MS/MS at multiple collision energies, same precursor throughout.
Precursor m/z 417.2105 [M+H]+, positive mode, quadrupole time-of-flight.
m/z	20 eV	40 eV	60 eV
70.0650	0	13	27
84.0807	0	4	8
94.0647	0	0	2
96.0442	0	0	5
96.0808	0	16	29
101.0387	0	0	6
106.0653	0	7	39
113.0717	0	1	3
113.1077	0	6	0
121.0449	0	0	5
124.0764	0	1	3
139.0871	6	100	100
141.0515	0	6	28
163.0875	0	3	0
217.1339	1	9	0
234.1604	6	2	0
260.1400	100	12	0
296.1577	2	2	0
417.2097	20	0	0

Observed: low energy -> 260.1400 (C14H18N3O2+) base peak; high energy -> 139.0871 (C7H11N2O+) base peak.
{"fragments": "260.1400 C14H18N3O2+; 141.0515 C8H7F2+; 139.0871 C7H11N2O+; 106.0653 C7H8N+; 96.0808 C6H10N+; 70.0650 C4H8N+", "formula": "C22H26F2N4O2", "smiles": "CC(NC(=O)NC1CCN(CC(=O)Nc2ccccc2)CC1)c1ccc(F)c(F)c1", "name": "2-[4-({[1-(3,4-difluorophenyl)ethyl]carbamoyl}amino)piperidin-1-yl]-N-phenylacetamide"}
